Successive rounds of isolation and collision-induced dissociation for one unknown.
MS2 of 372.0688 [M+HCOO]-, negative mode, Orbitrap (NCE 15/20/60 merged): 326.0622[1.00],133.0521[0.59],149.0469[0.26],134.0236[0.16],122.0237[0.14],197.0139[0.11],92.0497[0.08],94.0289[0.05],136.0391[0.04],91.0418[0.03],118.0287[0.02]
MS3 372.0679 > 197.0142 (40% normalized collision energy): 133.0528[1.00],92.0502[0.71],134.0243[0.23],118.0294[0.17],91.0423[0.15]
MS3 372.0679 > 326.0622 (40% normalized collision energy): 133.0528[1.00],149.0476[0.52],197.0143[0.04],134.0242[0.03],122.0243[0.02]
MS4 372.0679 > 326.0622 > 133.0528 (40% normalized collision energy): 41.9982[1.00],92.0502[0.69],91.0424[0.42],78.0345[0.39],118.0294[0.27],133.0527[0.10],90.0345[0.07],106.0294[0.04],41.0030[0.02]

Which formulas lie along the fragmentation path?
C14H18N3O5S2- -(C6H11N2O2S)-> C8H7NO3S-
C14H18N3O5S2- -(CH2O2)-> C13H16N3O3S2- -(C5H9N2O2S2)-> C8H7NO-
1. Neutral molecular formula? C13H17N3O3S2
2. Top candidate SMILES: CCSC1=NCCN1S(=O)(=O)c1ccc(NC(C)=O)cc1
